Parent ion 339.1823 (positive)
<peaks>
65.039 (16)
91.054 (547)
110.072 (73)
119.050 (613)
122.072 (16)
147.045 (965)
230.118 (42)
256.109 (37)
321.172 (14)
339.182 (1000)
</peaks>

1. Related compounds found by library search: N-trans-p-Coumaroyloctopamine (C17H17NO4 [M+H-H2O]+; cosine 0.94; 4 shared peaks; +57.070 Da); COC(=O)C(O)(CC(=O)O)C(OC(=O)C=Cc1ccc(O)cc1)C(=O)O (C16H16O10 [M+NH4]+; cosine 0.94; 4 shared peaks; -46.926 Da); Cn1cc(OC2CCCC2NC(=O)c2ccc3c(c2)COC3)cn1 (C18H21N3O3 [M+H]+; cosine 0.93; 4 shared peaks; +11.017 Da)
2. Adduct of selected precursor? [M+H]+
3. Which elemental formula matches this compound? C19H22N4O2
4. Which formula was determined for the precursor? C19H23N4O2+
5. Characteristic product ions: 91.054 = benzyl/tropylium
6. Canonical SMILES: Cc1ccc(NC2CCN(C(=O)c3ccc4c(c3)COC4)CC2)nn1
7. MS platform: Bruker timsTOF Pro 2
8. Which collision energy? stepped 20/40/60 eV
9. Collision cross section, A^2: 184.5
